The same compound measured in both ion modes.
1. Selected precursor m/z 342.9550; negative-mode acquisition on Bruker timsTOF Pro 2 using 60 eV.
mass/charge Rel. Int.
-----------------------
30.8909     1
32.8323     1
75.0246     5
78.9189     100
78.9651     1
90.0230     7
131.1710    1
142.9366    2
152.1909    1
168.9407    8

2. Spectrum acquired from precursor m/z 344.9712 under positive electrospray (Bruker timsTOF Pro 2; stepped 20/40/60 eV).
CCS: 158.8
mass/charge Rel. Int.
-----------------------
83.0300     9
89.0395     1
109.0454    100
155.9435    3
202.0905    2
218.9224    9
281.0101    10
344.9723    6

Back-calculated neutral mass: 343.9623 from 342.9550 as [M-H]-, 343.9639 from 344.9712 as [M+H]+.
- So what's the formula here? C12H10BrFN2O2S
- Top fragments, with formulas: from the [M+H]+ precursor, 218.9224 C5H4BrN2OS+, 109.0454 C7H6F+
- Molecular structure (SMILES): O=S(=O)(Cc1cccc(F)c1)Nc1ccc(Br)cn1
